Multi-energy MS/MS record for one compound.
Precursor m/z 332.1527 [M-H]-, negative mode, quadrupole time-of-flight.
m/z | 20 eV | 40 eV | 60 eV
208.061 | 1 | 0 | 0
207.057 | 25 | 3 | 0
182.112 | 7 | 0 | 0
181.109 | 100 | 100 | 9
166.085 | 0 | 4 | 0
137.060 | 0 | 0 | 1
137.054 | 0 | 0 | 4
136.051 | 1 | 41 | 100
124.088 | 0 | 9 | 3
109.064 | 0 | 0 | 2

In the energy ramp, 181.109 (C8H13N4O-) starts as the base peak and 136.051 (C6H6N3O-) ends as it.
{"fragments": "207.057 C10H8FN2O2-, 181.109 C8H13N4O-, 136.051 C6H6N3O-", "formula": "C16H20FN5O2", "smiles": "Cc1nn(C)c(C)c1NC(=O)CNC(=O)NCc1ccc(F)cc1"}
